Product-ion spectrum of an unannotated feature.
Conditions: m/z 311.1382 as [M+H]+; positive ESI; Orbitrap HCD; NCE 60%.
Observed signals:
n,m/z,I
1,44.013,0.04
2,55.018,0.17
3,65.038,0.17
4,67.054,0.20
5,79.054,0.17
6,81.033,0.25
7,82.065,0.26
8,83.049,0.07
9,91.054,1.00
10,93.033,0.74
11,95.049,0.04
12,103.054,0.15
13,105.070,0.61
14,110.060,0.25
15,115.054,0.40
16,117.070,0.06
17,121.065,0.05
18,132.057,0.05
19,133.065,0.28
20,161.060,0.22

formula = C18H18N2O3
smiles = O=C(NCc1ccccc1)NCC(c1ccco1)c1ccco1
